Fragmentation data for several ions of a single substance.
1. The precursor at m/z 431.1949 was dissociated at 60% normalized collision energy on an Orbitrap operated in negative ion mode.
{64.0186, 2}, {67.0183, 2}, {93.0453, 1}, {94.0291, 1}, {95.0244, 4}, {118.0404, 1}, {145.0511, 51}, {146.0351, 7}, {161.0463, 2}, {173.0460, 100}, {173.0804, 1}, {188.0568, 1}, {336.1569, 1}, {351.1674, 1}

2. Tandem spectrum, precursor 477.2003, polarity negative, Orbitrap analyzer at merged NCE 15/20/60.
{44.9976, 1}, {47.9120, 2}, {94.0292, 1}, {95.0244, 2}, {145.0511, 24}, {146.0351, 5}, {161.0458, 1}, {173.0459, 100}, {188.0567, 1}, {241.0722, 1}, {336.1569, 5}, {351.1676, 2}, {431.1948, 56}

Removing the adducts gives 432.2022 from 431.1949 as [M-H]-, 432.2021 from 477.2003 as [M+HCOO]-.
{"formula": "C22H24N8O2", "fragments": "from the [M+HCOO]- precursor, 431.1948 C22H23N8O2-, 336.1569 C17H18N7O-", "smiles": "O=C(CCc1nnc2ccc(NCc3ccco3)nn12)N1CCN(c2ccccn2)CC1"}
